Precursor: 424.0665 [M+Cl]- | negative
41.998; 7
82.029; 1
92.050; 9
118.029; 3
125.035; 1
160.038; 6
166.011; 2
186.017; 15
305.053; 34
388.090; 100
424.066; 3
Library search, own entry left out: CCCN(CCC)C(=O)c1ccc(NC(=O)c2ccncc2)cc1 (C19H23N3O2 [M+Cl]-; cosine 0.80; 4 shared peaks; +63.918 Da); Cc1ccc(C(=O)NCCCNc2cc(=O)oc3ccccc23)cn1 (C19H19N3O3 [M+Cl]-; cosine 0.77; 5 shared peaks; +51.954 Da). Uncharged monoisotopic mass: 389.0987. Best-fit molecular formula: C19H14F3N3O3. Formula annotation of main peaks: 388.090 C19H13F3N3O3-, 92.050 C6H6N-, 41.998 CNO-. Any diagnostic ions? 41.998 = cyanate. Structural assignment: Cc1cc(C(=O)Nc2cccc(C(=O)Nc3cccc(C(F)(F)F)c3)c2)on1. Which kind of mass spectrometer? Orbitrap ID-X. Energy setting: merged NCE 15/20/60.
